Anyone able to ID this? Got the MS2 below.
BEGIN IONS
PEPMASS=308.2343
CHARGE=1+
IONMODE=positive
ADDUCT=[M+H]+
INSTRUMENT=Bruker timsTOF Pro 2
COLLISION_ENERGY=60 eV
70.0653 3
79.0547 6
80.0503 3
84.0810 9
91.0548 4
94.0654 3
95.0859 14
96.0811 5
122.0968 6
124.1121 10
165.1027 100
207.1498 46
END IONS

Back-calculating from [M+H]+, 308.2343 - 1.0073 yields a neutral mass of 307.2270 Da.
Q: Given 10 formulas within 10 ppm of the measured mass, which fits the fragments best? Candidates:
C15H34NO3P -2.0 ppm, 75%
C17H29N3O2 +3.4 ppm, 100%
C12H30ClN7 +6.2 ppm, 75%
Formula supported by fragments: C17H29N3O2, +3.4 ppm, RDBE 5.
MS2 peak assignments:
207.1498 C12H19N2O+, loss of C5H11NO
165.1027 C9H13N2O+, loss of C8H17NO
124.1121 C8H14N+, loss of C9H16N2O2
122.0968 C8H12N+, loss of C9H18N2O2
96.0811 C6H10N+, loss of C11H20N2O2
95.0859 C7H11+, loss of C10H19N3O2
91.0548 C7H7+, loss of C10H23N3O2
84.0810 C5H10N+, loss of C12H20N2O2; tetrahydropyridinium (piperidine type)
79.0547 C6H7+, loss of C11H23N3O2
Fragment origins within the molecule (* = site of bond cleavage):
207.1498 *C(=O)NC1C2CCCC1CN(C1CC1)C2
165.1027 *C(=O)NC1C2CCCC1CN(*)C2
124.1121 *C1C2CCCC1CN(*)C2
122.0968 *C1C2CCCC1CN(*)C2
The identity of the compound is O=C(NC1C2CCCC1CN(C1CC1)C2)N1CCCC(O)C1, formula C17H29N3O2.
